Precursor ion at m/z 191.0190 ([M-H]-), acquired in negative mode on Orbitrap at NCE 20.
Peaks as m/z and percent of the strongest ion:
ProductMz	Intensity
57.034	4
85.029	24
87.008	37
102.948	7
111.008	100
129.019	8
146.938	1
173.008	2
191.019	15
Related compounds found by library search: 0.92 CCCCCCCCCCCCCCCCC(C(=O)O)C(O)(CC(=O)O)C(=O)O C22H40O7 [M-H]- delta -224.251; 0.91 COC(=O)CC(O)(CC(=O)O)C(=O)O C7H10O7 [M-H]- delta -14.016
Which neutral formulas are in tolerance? C7H7ClF2N2 (-1.6 ppm), C5H3F3N4O (+2.0 ppm), C7H9FO3S (+3.3 ppm), C6H8O7 (-3.8 ppm)
MolecularFormula: C6H8O7
Peak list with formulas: 129.019 C5H5O4-; 111.008 C5H3O3-; 87.008 C3H3O3-; 85.029 C4H5O2-; 57.034 C3H5O-
Metabolite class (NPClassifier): Fatty acids / Fatty Acids and Conjugates / Hydroxy fatty acids
Can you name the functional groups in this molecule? carboxylic acid, alcohol
What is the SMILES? O=C(O)CC(O)(CC(=O)O)C(=O)O
Putative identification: citric acid
